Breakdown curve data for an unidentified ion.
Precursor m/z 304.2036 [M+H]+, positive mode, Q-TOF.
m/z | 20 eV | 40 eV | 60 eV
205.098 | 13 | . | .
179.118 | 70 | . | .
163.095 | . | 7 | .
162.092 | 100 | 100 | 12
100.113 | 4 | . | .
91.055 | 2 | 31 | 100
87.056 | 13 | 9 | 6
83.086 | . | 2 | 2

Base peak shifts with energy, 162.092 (C10H12NO+) first, then 91.055 (C7H7+) at the top of the ramp.
1. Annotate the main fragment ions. 205.098 C11H13N2O2+, 179.118 C10H15N2O+, 162.092 C10H12NO+, 91.055 C7H7+, 87.056 C3H7N2O+
2. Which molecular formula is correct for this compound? C17H25N3O2
3. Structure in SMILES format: N(CCNC(=O)Cc1ccccc1)C(=O)NC1CCCC1C
